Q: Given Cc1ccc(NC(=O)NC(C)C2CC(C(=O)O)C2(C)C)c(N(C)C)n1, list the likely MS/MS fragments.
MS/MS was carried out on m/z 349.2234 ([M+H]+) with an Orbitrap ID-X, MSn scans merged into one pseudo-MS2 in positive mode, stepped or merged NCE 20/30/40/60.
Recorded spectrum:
178.0975 -> 1.00; 135.0553 -> 1.00; 152.1182 -> 0.96; 109.0760 -> 0.82;
134.0713 -> 0.78; 163.0740 -> 0.73; 137.0946 -> 0.46; 80.0494 -> 0.24;
349.2231 -> 0.22; 107.0603 -> 0.20; 105.0447 -> 0.18; 82.0651 -> 0.18;
93.0573 -> 0.18; 108.0682 -> 0.17; 136.0869 -> 0.14; 53.0386 -> 0.14
